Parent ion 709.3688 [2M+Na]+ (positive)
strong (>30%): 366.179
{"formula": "C19H25N3O3", "instrument": "Bruker timsTOF Pro 2", "collision_energy": "stepped 20/40/60 eV", "ccs": "261.3"}
